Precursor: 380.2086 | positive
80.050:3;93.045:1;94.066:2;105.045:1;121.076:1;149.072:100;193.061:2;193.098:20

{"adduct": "[M+H]+", "neutral_mass": "379.2008", "formula": "C21H25N5O2", "smiles": "CC1Cc2c(C(=O)N3CCC(c4ccc(C#N)cn4)CC3)nn(C)c2C(C)O1", "instrument": "Bruker timsTOF Pro 2", "collision_energy": "60 eV", "ccs": "199.9"}
